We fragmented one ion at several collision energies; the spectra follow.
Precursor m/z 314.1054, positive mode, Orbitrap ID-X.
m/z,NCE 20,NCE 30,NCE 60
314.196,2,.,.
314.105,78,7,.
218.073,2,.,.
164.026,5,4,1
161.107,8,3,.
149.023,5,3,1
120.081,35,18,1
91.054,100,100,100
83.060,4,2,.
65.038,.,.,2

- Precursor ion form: [M+H]+
- Annotated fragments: 120.081 C8H10N+, 91.054 C7H7+
- Formula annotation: C17H16ClN3O
- SMILES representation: N#CCCN(Cc1ccccc1)C(=O)Nc1ccc(Cl)cc1
